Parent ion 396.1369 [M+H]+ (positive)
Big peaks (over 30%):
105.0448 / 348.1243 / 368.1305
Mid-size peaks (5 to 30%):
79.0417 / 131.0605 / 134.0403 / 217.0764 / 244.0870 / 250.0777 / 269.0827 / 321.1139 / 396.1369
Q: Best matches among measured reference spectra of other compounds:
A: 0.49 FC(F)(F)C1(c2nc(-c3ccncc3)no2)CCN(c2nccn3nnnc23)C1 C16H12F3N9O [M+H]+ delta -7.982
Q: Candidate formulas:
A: C16H22ClN7OS (+0.3 ppm), C22H14FN7 (+0.4 ppm), C12H25Cl2F2N5O3 (-1.6 ppm), C12H21N5O10 (+2.0 ppm); 70 CHNOPSFCl formulas within 5 ppm
Q: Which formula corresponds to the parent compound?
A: C22H14FN7
Q: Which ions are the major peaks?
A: 250.0777 C15H9FN3+; 217.0764 C15H9N2+
Q: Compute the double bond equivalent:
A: 19
Q: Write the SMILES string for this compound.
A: Fc1ccccc1-c1nc(-c2cccnc2)ncc1-c1nnnn1-c1ccccc1
Q: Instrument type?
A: Orbitrap ID-X, MSn scans merged into one pseudo-MS2
Q: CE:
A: merged NCE 20/30/40/60
